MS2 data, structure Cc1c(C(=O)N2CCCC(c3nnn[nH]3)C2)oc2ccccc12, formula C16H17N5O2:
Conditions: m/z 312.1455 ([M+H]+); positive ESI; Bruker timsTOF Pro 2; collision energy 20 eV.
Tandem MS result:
strong (>30%): 159.045 [C10H7O2+] 180.089 [C7H10N5O+] 312.146 [C16H18N5O2+]
medium (5-30%): 242.118 [C15H16NO2+]
weak (<5%): 255.125 284.139
Collision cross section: 172.8
